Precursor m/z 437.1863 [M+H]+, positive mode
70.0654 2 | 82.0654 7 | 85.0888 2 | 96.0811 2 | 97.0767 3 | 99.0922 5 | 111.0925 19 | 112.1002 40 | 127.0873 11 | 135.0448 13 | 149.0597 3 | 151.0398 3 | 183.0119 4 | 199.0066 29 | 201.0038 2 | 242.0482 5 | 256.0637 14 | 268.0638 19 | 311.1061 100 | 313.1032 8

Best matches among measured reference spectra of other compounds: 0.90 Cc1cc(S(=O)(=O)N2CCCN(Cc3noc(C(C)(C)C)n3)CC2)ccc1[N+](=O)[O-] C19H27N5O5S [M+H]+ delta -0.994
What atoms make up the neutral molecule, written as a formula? C20H28N4O5S
Can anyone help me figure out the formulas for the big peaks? 311.1061 C14H19N2O4S+; 268.0638 C12H14NO4S+; 199.0066 C8H7O4S+; 112.1002 C6H12N2+; 111.0925 C6H11N2+
Substructures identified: tertiary amine; sulfonamide; benzene ring
Proposed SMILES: CC(C)(C)c1nc(CN2CCCN(S(=O)(=O)c3ccc4c(c3)OCCO4)CC2)no1
MS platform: Bruker timsTOF Pro 2
Which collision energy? 40 eV
CCS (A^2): 207.8
